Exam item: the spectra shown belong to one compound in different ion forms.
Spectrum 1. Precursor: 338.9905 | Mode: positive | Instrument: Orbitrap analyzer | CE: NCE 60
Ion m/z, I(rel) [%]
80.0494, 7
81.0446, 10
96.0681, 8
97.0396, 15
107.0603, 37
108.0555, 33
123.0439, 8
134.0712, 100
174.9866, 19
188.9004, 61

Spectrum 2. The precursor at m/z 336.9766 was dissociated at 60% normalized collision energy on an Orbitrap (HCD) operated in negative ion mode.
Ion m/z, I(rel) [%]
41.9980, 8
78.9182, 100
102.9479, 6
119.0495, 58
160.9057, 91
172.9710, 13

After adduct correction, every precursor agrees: 337.9832 from 338.9905 as [M+H]+, 337.9839 from 336.9766 as [M-H]-.
FORMULA	C12H11BrN4OS
FRAGMENTS	from the [M-H]- precursor, 78.9182 Br-, 41.9980 CNO-
SMILES	O=C(NC1CN(c2cnccn2)C1)c1cc(Br)cs1
